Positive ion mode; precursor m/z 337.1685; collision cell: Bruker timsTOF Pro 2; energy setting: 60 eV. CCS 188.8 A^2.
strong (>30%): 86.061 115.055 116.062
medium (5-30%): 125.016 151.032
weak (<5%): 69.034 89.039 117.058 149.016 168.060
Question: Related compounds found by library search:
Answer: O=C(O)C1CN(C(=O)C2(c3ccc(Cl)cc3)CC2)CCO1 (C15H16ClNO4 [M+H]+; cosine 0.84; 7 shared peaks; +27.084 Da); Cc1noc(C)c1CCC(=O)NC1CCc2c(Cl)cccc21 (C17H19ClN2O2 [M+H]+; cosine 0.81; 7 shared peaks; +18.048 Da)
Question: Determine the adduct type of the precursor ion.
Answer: [M+H]+
Question: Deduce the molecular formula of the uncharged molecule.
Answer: C18H25ClN2O2
Question: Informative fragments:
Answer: 125.016 = chlorobenzyl
Question: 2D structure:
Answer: CC(C)(C)C(=O)NCCCC(=O)NC1CC1c1ccccc1Cl
